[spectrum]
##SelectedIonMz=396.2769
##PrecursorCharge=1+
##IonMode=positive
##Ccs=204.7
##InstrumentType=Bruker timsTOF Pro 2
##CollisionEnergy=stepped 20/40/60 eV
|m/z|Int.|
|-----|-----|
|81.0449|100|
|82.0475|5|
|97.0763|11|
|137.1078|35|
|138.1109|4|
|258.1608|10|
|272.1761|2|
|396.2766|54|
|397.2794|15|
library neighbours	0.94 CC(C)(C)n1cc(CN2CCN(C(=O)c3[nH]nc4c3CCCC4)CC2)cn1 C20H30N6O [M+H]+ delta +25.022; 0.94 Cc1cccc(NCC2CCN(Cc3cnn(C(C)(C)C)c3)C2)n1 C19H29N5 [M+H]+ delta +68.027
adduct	[M+H]+
neutral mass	395.2685
candidate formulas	C15H35ClFN9 (+2.1 ppm), C23H33N5O (+2.8 ppm), C20H39F2NO2S (+6.7 ppm); 25 CHNOPSFCl formulas within 10 ppm
formula	C23H33N5O
precursor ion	C23H34N5O+
fragments	258.1608 C15H20N3O+, 137.1078 C8H13N2+, 97.0763 C5H9N2+, 81.0449 C4H5N2+
smiles	CC(C)(C)n1cc(CN2CCN(CC(=O)N3CCCc4ccccc43)CC2)cn1
